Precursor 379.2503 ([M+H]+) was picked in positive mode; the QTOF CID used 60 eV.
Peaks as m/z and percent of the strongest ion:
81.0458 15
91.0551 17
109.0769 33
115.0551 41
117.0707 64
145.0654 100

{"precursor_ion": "C23H31N4O+", "fragments": "145.0654 C10H9O+; 117.0707 C9H9+; 115.0551 C9H7+", "formula": "C23H30N4O", "smiles": "CCn1ccnc1CN(C(=O)c1ccc2c(c1)CCC2)C1CC12CCNCC2"}
